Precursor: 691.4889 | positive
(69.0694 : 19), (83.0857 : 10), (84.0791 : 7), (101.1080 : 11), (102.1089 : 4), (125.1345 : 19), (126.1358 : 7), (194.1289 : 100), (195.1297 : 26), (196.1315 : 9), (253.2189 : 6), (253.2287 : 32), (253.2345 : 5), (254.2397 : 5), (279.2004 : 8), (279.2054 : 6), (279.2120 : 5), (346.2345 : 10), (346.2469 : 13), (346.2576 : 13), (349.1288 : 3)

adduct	[2M+H]+
formula	C20H31N3O2
fragments	125.1345 C9H17+; 101.1080 C5H13N2+; 69.0694 C5H9+
smiles	CC(C)C1CCC(C(=O)N2CCC(NC(=O)c3ccc[nH]3)CC2)CC1
instrument	Bruker timsTOF Pro 2
collision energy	60 eV
ccs	279.4
